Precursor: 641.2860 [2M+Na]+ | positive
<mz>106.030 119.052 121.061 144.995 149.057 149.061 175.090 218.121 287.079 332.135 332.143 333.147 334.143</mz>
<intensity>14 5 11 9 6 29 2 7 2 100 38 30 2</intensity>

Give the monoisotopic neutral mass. 309.1477. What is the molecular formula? C18H19N3O2. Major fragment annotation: 106.030 C6H4NO+. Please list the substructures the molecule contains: amide; benzene ring; pyridine. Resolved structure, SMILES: CCNC(=O)C1Cc2ccccc2CN1C(=O)c1cccnc1. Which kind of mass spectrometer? Bruker timsTOF Pro 2. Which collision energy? 60 eV. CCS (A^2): 254.1.
